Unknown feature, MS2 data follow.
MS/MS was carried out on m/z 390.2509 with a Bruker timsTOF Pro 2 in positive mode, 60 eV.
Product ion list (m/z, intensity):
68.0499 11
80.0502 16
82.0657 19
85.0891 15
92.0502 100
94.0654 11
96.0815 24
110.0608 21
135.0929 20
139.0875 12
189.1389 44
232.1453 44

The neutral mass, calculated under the [M+H]+ assumption, is 390.2509 - 1.0073 = 389.2436 Da.
Mass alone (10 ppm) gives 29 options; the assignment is C20H31N5O3, error +2.4 ppm, RDBE 8.
Key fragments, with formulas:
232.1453 C13H18N3O+, loss of C7H14N2O2
189.1389 C12H17N2+, loss of C8H15N3O3
135.0929 C8H11N2+, loss of C12H21N3O3
110.0608 C6H8NO+, loss of C14H24N4O2
96.0815 C6H10N+, loss of C14H22N4O3
92.0502 C6H6N+, loss of C14H26N4O3
82.0657 C5H8N+, loss of C15H24N4O3
Possible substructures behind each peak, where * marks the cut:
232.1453 *C(=O)NCC1CCN(Cc2ccncc2)CC1
189.1389 *CC1CCN(Cc2ccncc2)CC1
92.0502 *Cc1ccncc1
82.0657 *C1CCN(*)CC1
Solution: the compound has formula C20H31N5O3 and SMILES C(C(=O)NC)C1CN(C(=O)NCC2CCN(Cc3ccncc3)CC2)CC1O.
